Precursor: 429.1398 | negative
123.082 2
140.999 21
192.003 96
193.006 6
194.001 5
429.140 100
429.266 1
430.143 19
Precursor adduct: [M-H]-. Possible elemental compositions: C20H25ClF2N2O4 (0.0 ppm), C14H26F4O10 (+2.0 ppm), C16H21ClF2N8O2 (+6.2 ppm); 218 CHNOPSFCl formulas within 10 ppm. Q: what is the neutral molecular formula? C20H25ClF2N2O4. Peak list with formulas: 192.003 C7H5ClF2NO-. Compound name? N-[3-chloro-4-(difluoromethoxy)phenyl]-2-{1-[2-(morpholin-4-yl)-2-oxoethyl]cyclopentyl}acetamide. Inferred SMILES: C(C(=O)N1CCOCC1)C1(CC(=O)Nc2ccc(OC(F)F)c(Cl)c2)CCCC1. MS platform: Bruker timsTOF Pro 2. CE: stepped 20/40/60 eV. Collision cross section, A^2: 199.1.
